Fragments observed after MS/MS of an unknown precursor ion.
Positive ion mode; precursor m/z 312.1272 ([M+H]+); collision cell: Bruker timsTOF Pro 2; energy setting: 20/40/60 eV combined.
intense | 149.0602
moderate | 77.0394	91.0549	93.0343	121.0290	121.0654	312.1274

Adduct [M+H]+ -> M = 312.1272 - 1.0073 = 311.1199 Da
formula_candidates=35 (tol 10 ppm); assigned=C15H21NO4S; error=+2.6 ppm; rdbe=6
Explained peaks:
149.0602 C9H9O2+, loss of C6H13NO2S
121.0654 C8H9O+, loss of C7H13NO3S
121.0290 C7H5O2+, loss of C8H17NO2S
93.0343 C6H5O+, loss of C9H17NO3S
91.0549 C7H7+, loss of C8H15NO4S
77.0394 C6H5+, loss of C9H17NO4S; phenyl
Substructures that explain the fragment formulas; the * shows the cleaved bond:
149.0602 *C(=O)c1cccc(OCC)c1
121.0654 *c1cccc(OCC)c1
121.0290 *Oc1cccc(C(*)=O)c1
93.0343 *Oc1cccc(*)c1
Candidate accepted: CCOc1cccc(C(=O)N2CCCC(S(C)(=O)=O)C2)c1, C15H21NO4S.
